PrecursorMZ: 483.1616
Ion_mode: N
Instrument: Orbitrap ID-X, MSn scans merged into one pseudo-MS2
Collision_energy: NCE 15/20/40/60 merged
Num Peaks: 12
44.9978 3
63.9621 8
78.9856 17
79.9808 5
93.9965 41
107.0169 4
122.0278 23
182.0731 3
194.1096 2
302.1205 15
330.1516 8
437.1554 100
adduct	[M+HCOO]-
neutral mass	438.1647
precursor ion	C22H31N2O6S2-
fragments	437.1554 C21H29N2O4S2-, 122.0278 C3H8NO2S-, 93.9965 CH4NO2S-
neutral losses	CH2O2 (formic acid from the adduct) to 437.1554
formula	C21H30N2O4S2
rdbe	8
class	Benzene and substituted derivatives / Biphenyls and derivatives
groups	sulfonamide, benzene ring
name	Mibampator
smiles	CC(CNS(=O)(=O)C(C)C)c1ccc(-c2ccc(CCNS(C)(=O)=O)cc2)cc1
